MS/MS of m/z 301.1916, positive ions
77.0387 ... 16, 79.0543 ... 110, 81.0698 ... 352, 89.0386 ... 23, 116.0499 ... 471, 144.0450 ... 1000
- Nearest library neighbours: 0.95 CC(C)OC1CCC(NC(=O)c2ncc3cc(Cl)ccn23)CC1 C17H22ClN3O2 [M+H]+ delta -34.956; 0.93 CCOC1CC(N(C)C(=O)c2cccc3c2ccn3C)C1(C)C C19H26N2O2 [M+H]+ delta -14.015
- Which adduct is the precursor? [M+H]+
- Composition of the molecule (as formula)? C18H24N2O2
- Top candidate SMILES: CC(C)OC1CC(NC(=O)c2cccc3cc[nH]c23)C1(C)C
- Instrument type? Bruker timsTOF Pro 2
- Collision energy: 40 eV
- Collision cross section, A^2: 178.7
